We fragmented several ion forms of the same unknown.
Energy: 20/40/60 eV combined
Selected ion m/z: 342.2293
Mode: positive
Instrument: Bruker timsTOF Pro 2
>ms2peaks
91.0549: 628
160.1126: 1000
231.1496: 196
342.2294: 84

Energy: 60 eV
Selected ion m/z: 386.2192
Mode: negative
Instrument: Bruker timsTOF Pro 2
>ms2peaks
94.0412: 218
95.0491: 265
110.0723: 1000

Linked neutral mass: 341.2220 from 342.2293 as [M+H]+, 341.2210 from 386.2192 as [M+HCOO]-
{"formula": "C19H27N5O", "fragments": "from the [M+H]+ precursor, 231.1496 C14H19N2O+; 160.1126 C11H14N+; 91.0549 C7H7+", "smiles": "CC(C)c1nncn1CCNC(=O)C1CCCN1Cc1ccccc1"}
